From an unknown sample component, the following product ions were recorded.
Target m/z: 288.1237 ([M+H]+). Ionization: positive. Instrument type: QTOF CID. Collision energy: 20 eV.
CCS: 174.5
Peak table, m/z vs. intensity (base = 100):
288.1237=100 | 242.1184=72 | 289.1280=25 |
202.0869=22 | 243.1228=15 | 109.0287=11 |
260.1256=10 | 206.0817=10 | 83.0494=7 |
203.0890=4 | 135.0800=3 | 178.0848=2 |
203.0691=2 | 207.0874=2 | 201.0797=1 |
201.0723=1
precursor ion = C16H18NO4+
fragments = 242.1184 C15H16NO2+; 206.0817 C11H12NO3+; 202.0869 C12H12NO2+; 135.0800 C9H11O+; 109.0287 C6H5O2+; 83.0494 C5H7O+
neutral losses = CH2O2 (formic acid (or H2O + CO)) to 242.1184
formula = C16H17NO4
rdbe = 9
groups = carboxylic acid, amide, benzene ring, furan
smiles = Cc1cc(C(=O)Nc2ccc(C(C)(C)C(=O)O)cc2)co1
name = 2-methyl-2-[4-(5-methylfuran-3-amido)phenyl]propanoic acid
